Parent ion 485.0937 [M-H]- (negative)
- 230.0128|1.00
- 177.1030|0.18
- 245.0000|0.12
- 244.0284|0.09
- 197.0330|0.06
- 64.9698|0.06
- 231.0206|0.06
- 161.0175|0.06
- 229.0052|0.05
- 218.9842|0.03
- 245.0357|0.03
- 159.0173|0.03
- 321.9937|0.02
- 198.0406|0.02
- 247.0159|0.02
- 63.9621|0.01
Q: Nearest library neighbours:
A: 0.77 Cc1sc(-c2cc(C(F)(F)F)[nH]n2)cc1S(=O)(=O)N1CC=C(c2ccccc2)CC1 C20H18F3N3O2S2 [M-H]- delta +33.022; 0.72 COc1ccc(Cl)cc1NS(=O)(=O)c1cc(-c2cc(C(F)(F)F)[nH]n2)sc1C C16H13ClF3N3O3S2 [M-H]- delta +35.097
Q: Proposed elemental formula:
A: C20H21F3N4O3S2
Q: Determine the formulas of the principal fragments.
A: 231.0206 C9H6F3N2S-; 229.0052 C9H4F3N2S-; 177.1030 C10H13N2O-; 64.9698 HO2S-
Q: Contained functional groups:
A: methoxy, aniline nitrogen, sulfonamide, benzene ring, piperazine, thiophene, pyrazole
Q: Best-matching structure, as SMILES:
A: COc1cccc(N2CCN(S(=O)(=O)c3cc(-c4cc(C(F)(F)F)[nH]n4)sc3C)CC2)c1
Q: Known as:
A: 1-(3-METHOXYPHENYL)-4-({2-METHYL-5-[5-(TRIFLUOROMETHYL)-1H-PYRAZOL-3-YL]THIOPHEN-3-YL}SULFONYL)PIPERAZINE
Q: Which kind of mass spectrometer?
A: Orbitrap ID-X
Q: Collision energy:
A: NCE 60%
